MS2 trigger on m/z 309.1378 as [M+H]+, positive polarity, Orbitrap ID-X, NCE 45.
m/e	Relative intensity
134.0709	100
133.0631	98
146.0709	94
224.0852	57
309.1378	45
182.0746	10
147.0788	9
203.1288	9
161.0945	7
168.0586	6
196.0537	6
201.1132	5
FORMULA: C14H20N4O2S
FRAGMENTS: 146.0709 C8H8N3+, 134.0709 C7H8N3+, 133.0631 C7H7N3+
SMILES: CCCS(=O)(=O)N1CCN(c2nc3ccccc3[nH]2)CC1
